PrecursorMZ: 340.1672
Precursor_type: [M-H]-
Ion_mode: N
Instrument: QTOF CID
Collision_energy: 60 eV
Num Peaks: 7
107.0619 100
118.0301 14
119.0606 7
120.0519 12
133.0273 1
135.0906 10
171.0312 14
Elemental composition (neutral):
C19H23N3O3
Which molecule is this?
2-methyl-3-{4-[2-methyl-4-(propan-2-yl)pyrimidine-5-amido]phenyl}propanoic acid
What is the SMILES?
N(C(=O)c1cnc(C)nc1C(C)C)c1ccc(CC(C)C(=O)O)cc1
